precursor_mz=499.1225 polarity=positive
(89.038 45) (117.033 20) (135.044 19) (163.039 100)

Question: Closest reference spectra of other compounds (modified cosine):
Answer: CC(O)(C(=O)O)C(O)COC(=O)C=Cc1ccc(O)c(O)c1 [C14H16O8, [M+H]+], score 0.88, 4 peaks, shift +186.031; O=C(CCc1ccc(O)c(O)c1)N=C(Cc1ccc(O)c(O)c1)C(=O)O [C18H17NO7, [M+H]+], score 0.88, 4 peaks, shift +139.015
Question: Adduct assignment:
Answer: [M+H-H2O]+
Question: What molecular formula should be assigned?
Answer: C25H24O12
Question: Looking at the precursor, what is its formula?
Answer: C25H23O11+
Question: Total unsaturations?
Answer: 14
Question: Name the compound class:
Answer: Alcohols and polyols
Question: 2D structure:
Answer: O=C(C=Cc1ccc(O)c(O)c1)OC1CC(O)(C(=O)O)CC(O)C1OC(=O)C=Cc1ccc(O)c(O)c1
Question: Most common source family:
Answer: Asteraceae
Question: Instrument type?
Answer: Orbitrap ID-X, MSn scans merged into one pseudo-MS2
Question: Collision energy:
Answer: stepped or merged NCE 20/30/40/60
